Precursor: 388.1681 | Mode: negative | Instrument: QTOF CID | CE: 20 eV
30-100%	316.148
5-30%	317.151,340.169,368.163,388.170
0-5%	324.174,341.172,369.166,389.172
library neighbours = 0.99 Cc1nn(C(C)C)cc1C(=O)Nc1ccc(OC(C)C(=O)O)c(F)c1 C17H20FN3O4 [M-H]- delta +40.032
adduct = [M-H]-
candidate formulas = C20H24FN3O4 (+0.8 ppm), C22H28ClNO3 (-1.0 ppm), C12H31N5O5S2 (-3.3 ppm), C19H27F3NO2P (+5.7 ppm); 94 CHNOPSFCl formulas within 10 ppm
formula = C20H24FN3O4
fragments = 368.163 C20H22N3O4-, 316.148 C17H19FN3O2-
name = 2-[4-(3-cyclohexyl-1-methyl-1H-pyrazole-4-amido)-2-fluorophenoxy]propanoic acid
smiles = CC(Oc1ccc(NC(=O)c2cn(C)nc2C2CCCCC2)cc1F)C(=O)O
